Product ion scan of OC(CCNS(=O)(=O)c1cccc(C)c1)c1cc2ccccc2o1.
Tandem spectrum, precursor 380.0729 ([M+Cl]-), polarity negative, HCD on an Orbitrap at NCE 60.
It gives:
mass=41.003;height=124 "C2HO-"
mass=43.018;height=156 "C2H3O-"
mass=106.066;height=90
mass=117.034;height=1000 "C8H5O-"
mass=133.066;height=138 "C9H9O-"
mass=155.017;height=99 "C7H7O2S-"
mass=161.061;height=424 "C10H9O2-"
mass=170.028;height=900 "C7H8NO2S-"
